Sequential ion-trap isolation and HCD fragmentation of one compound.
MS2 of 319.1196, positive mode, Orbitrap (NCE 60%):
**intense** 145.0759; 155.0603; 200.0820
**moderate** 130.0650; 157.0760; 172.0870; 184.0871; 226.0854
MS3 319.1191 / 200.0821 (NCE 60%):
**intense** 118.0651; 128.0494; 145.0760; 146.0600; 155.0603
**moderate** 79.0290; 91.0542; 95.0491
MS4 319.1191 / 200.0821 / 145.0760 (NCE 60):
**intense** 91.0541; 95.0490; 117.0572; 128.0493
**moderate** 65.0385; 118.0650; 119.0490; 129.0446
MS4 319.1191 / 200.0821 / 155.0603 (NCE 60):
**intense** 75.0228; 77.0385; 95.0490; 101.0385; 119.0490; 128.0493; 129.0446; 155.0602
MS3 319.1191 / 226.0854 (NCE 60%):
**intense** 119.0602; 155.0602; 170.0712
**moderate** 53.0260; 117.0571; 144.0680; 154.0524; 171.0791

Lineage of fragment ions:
C18H15N4O2+, minus C7H5NO gives C11H10N3O+, minus C2HNO gives C9H9N2+
C18H15N4O2+, minus C7H5NO gives C11H10N3O+, minus CH3NO gives C10H7N2+
1. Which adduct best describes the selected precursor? [M+H]+
2. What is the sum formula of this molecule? C18H14N4O2
3. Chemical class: Pyrroles / Substituted pyrroles
4. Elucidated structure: Nc1cccc(-c2cc3c(Oc4cccc(O)c4)ncnc3[nH]2)c1
